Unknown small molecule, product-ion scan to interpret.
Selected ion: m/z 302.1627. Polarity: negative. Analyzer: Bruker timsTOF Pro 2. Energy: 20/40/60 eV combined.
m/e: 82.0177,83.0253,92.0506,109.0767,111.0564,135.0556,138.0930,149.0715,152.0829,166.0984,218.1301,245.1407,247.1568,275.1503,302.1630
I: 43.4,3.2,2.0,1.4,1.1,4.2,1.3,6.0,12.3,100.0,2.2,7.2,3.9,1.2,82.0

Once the [M-H]- adduct is accounted for, M = 302.1627 + 1.0073 = 303.1700 Da.
How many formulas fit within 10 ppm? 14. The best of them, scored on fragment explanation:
C15H21N5O2 +1.5 ppm, 100%
C12H22FN5O3 -2.3 ppm, 99%
C13H26N3O3P -4.0 ppm, 99%
Preferred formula C15H21N5O2 -- +1.5 ppm, RDBE 8, strongest fragment support.
Candidate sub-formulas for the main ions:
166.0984 C8H12N3O-, loss of C7H8N2O
152.0829 C7H10N3O-, loss of C8H10N2O
149.0715 C8H9N2O-, loss of C7H11N3O
135.0556 C7H7N2O-, loss of C8H13N3O
83.0253 C3H3N2O-, loss of C12H17N3O
Verdict: c1nn(C)c(C)c1CC(=O)NC1CCCC1Oc1cn[nH]c1 (formula C15H21N5O2).
Record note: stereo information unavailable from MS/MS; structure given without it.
